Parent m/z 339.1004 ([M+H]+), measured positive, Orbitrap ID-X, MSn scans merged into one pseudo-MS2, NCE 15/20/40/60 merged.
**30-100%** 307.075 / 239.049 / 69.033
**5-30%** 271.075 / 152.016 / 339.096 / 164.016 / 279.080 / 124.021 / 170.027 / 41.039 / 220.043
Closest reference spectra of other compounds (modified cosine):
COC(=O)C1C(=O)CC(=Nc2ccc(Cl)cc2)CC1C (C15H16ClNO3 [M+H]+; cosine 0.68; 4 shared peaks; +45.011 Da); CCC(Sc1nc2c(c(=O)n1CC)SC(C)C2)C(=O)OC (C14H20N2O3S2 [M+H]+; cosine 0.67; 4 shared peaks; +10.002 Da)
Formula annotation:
C15H18N2O5S
Can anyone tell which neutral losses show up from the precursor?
CH4O (methanol) to 307.075
Structure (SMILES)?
COC(=O)c1c(NC(=O)C2CC2)sc2c1CCN(C(=O)OC)C2
